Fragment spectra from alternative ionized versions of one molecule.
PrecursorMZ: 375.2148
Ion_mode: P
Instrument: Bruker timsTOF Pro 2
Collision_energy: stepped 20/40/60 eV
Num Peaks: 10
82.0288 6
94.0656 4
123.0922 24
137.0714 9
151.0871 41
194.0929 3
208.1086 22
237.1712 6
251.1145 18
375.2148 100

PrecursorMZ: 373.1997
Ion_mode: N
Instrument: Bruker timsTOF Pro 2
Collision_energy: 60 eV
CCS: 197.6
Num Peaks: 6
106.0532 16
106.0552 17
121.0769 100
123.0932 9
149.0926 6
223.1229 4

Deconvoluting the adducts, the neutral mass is 374.2075 from 375.2148 as [M+H]+, 374.2070 from 373.1997 as [M-H]-.
{"formula": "C18H26N6O3", "fragments": "from the [M+H]+ precursor, 251.1145 C11H15N4O3+, 208.1086 C10H14N3O2+, 151.0871 C8H11N2O+, 137.0714 C7H9N2O+, 123.0922 C7H11N2+", "smiles": "CCc1cc(CC(=O)NC2CCN(c3cc(=O)n(C)c(=O)n3C)C2)n(C)n1"}
